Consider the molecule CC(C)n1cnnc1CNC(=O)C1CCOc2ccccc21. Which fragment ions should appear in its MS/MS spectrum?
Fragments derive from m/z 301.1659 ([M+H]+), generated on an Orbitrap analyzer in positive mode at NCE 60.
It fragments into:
    peak_mz:70.0401 rel:40 id:C2H4N3+
    peak_mz:79.0545 rel:6 id:C6H7+
    peak_mz:82.0402 rel:11 id:C3H4N3+
    peak_mz:91.0545 rel:2 id:C7H7+
    peak_mz:99.0668 rel:52 id:C3H7N4+
    peak_mz:100.0508 rel:24
    peak_mz:103.0545 rel:3 id:C8H7+
    peak_mz:105.0702 rel:100 id:C8H9+
    peak_mz:124.0876 rel:2 id:C6H10N3+
    peak_mz:133.0653 rel:89 id:C9H9O+
    peak_mz:141.1141 rel:3 id:C6H13N4+
    peak_mz:172.0390 rel:3
